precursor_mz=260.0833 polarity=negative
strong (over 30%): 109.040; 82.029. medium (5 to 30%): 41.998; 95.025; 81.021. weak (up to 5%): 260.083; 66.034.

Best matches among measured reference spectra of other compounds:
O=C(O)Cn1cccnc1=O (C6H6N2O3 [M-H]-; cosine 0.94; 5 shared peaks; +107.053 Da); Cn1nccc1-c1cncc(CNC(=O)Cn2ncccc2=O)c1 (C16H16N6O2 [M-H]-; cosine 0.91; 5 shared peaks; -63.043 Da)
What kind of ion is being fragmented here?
[M-H]-
Formula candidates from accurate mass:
C10H16ClF4N (-0.6 ppm), C8H12F5N3O (+2.0 ppm), C13H12FN3O2 (-3.0 ppm), C14H16NO2P (-4.9 ppm); 9 CHNOPSFCl formulas within 5 ppm
Molecular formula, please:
C13H12FN3O2
Assign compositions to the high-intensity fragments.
109.040 C5H5N2O-, 95.025 C4H3N2O-, 41.998 CNO-
In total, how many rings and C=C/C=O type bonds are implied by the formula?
9
Structure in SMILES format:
Cc1cc(NC(=O)Cn2cccnc2=O)ccc1F
Instrument:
Orbitrap ID-X
Collision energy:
NCE 30%
